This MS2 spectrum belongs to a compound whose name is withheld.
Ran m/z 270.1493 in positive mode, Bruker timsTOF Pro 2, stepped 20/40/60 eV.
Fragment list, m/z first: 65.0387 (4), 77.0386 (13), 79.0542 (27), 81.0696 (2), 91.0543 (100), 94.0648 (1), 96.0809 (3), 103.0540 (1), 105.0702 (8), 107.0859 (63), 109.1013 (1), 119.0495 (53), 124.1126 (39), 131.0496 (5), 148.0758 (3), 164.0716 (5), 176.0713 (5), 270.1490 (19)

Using [M+H-H2O]+, the arithmetic 270.1493 + 17.0033 gives 287.1526 Da for M.
The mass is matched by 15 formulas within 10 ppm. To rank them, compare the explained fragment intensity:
C17H21NO3 +1.5 ppm, 99%
C14H22FNO4 -2.4 ppm, 96%
C11H22N5O2P +5.1 ppm, 96%
C10H18FN7O2 +6.9 ppm, 96%
C17H21NO3 is favoured by the fragmentation data (+1.5 ppm; RDBE 8).
How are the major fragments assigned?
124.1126 C8H14N+, loss of C9H6O2
119.0495 C8H7O+, loss of C9H13NO
107.0859 C8H11+, loss of C9H9NO2
105.0702 C8H9+, loss of C9H11NO2
91.0543 C7H7+, loss of C10H13NO2; benzyl/tropylium
79.0542 C6H7+, loss of C11H13NO2
77.0386 C6H5+, loss of C11H15NO2; phenyl
Observed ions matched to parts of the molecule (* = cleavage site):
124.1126 *NCC1(C2(*)CCC2)CC1
119.0495 *C1COc2ccccc21
107.0859 *CC1(C2(*)CCC2)CC1
105.0702 *CC1(C2(*)CCC2)CC1
The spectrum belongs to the C17H21NO3 compound O=C(NCC1(C2(O)CCC2)CC1)C1COc2ccccc21.
